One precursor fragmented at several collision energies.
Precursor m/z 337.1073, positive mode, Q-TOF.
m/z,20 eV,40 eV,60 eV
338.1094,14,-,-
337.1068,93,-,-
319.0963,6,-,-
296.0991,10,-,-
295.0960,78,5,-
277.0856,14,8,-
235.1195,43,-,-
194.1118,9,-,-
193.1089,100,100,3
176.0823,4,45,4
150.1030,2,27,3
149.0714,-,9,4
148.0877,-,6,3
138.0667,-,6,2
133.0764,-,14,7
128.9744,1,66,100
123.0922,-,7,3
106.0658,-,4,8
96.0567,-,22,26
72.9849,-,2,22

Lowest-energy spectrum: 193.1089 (C9H13N4O+) on top. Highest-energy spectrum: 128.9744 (C5H2ClO2+) on top.
{"adduct": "[M+H]+", "fragments": "295.0960 C13H16ClN4O2+, 277.0856 C13H14ClN4O+, 235.1195 C11H15N4O2+, 193.1089 C9H13N4O+, 176.0823 C9H10N3O+, 150.1030 C8H12N3+, 133.0764 C8H9N2+, 128.9744 C5H2ClO2+", "formula": "C15H17ClN4O3", "smiles": "C(=O)(c1ccc(Cl)o1)N1CCCC(c2n[nH]cc2NC(C)=O)C1"}
